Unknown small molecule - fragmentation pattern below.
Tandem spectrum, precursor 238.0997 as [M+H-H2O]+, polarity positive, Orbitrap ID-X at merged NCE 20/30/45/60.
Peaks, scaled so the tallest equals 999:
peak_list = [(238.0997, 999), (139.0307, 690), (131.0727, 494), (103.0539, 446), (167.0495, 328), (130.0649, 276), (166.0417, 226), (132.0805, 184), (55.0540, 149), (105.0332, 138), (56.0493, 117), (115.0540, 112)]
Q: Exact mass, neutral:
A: 255.1026
Q: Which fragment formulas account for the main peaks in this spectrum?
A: 139.0307 C8H8Cl+; 131.0727 C9H9N+; 103.0539 C8H7+
Q: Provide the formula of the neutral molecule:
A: C13H18ClNO2
Q: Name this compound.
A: Radafaxine
Q: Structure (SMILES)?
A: CC1NC(C)(C)COC1(O)c1cccc(Cl)c1
